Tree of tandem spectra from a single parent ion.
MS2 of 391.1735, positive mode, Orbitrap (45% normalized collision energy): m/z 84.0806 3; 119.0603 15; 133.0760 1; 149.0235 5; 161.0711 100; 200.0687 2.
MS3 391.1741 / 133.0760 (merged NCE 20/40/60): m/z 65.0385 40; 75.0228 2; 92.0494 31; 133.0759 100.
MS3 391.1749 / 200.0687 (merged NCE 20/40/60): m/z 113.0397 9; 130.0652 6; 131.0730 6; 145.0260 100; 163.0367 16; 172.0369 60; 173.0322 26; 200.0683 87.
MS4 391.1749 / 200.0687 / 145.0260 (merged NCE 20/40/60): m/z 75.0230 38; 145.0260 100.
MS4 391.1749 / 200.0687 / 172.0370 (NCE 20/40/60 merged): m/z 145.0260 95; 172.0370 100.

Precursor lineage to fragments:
C20H22F3N4O+, minus C12H13F3N2O gives C8H9N2+
C20H22F3N4O+, minus C10H13N3O gives C10H9F3N+, minus C3H5N gives C7H4F3+
C20H22F3N4O+, minus C10H13N3O gives C10H9F3N+, minus C2H4 gives C8H5F3N+
Q: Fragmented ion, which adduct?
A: [M+H]+
Q: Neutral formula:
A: C20H21F3N4O
Q: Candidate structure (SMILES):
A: O=c1[nH]c2ccccc2n1CCN1CCN(c2cccc(C(F)(F)F)c2)CC1
Q: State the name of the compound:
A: Flibanserin
